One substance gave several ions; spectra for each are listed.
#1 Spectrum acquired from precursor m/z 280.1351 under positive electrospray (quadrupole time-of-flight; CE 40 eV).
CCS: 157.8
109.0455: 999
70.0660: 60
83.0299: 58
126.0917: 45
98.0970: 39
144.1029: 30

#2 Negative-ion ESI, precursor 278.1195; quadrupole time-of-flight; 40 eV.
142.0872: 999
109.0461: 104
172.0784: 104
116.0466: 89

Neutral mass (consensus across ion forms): 279.1278 from 280.1351 as [M+H]+, 279.1268 from 278.1195 as [M-H]-
Elemental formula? C15H18FNO3
For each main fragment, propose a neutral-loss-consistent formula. from the [M-H]- precursor, 142.0872 C7H12NO2-, 109.0461 C7H6F-
In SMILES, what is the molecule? CC(CN(C(=O)Cc1ccccc1F)C1CC1)C(=O)O
